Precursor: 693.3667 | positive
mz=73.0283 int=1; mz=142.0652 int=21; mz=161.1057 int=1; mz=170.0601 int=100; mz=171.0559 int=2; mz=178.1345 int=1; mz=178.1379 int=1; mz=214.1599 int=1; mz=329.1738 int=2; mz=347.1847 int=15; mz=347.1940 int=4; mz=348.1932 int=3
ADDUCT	[2M+H]+
FORMULA	C21H22N4O
FRAGMENTS	347.1847 C21H23N4O+; 170.0601 C11H8NO+; 142.0652 C10H8N+
SMILES	c1ccc2cccc(CC(=O)NCc3ccnc(N4CCCC4)c3)c2n1
INSTRUMENT	Bruker timsTOF Pro 2
COLLISION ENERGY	60 eV
CCS	254.2
